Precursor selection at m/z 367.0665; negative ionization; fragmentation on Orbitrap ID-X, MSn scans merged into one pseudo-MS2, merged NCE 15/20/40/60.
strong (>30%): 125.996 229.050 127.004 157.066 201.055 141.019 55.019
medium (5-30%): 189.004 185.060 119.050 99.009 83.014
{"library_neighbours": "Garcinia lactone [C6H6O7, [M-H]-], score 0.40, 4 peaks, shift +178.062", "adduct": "[M-H]-", "formula": "C16H16O10", "class": "Phenylpropanoids and polyketides > Cinnamic acids and derivatives > Hydroxycinnamic acids and derivatives", "smiles": "COC(=O)C(O)(CC(=O)O)C(OC(=O)C=Cc1ccc(O)cc1)C(=O)O"}
